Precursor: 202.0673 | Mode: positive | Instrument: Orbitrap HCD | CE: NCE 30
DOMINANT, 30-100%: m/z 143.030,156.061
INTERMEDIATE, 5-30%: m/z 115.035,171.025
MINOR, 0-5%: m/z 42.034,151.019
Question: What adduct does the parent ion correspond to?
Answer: [M+H]+
Question: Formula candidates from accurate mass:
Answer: C9H9F2NO2 (-0.6 ppm), C4H10ClF2N5 (+3.7 ppm)
Question: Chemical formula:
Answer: C9H9F2NO2
Question: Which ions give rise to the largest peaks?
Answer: 156.061 C8H8F2N+, 143.030 C7H5F2O+, 115.035 C6H5F2+
Question: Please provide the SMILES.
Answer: CNC(C(=O)O)c1cc(F)ccc1F
